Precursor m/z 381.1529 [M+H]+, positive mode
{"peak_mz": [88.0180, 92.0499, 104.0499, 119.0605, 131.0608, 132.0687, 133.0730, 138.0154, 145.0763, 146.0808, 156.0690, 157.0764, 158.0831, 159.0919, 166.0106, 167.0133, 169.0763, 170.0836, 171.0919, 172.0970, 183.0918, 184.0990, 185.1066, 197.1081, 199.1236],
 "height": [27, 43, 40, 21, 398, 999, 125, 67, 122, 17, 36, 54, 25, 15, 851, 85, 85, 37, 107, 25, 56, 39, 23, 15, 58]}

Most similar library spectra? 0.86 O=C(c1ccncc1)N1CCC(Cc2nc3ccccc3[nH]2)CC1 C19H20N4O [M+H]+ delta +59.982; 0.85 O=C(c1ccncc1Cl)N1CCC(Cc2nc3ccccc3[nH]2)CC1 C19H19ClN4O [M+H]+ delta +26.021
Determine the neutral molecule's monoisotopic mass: 380.1449
Formula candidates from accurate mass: C21H18F2N4O (+2.0 ppm), C12H25Cl2F3N6 (-3.6 ppm), C20H26Cl2N2O (+9.0 ppm); 109 CHNOPSFCl formulas within 10 ppm
What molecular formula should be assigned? C21H18F2N4O
How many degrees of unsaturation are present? 14
Proposed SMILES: N#Cc1cc(F)c(C(=O)N2CCC(Cc3nc4ccccc4[nH]3)CC2)c(F)c1
Which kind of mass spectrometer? Bruker timsTOF Pro 2
CE: 60 eV
Collision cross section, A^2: 190.2
